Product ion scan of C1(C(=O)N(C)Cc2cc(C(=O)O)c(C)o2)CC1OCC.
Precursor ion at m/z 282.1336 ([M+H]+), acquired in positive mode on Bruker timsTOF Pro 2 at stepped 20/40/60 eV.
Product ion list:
<peaks>
79.0180 <12> [C5H3O+]
85.0285 <33> [C4H5O2+]
93.0322 <7> [C6H5O+]
96.0443 <18> [C5H6NO+]
98.0601 <12> [C5H8NO+]
113.0619 <8>
115.0521 <6>
121.0276 <42> [C7H5O2+]
128.0700 <14> [C6H10NO2+]
136.0779 <6>
139.0379 <100> [C7H7O3+]
177.0568 <7>
190.0874 <31> [C11H12NO2+]
192.0574 <6>
192.0661 <12> [C10H10NO3+]
218.0808 <51> [C12H12NO3+]
</peaks>
Ion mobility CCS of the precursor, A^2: 166.1
